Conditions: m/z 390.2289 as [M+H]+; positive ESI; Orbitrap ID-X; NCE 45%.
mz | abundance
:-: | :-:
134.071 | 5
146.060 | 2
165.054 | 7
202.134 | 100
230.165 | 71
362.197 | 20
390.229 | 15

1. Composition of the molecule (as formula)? C23H27N5O
2. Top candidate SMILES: Cc1nc2ccccc2c(=O)n1CC1CCN(c2cc(C3CCC3)ncn2)CC1
